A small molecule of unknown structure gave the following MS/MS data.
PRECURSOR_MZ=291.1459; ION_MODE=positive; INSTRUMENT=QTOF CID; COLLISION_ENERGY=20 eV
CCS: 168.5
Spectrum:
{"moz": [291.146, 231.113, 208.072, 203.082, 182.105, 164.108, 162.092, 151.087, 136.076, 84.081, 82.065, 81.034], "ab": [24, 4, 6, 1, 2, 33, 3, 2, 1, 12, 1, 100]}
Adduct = [M+H]+
Formula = C14H18N4O3
Smiles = COC(=O)c1cn(C2CCN(Cc3ccco3)CC2)nn1
Name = methyl 1-{1-[(furan-2-yl)methyl]piperidin-4-yl}-1H-1,2,3-triazole-4-carboxylate
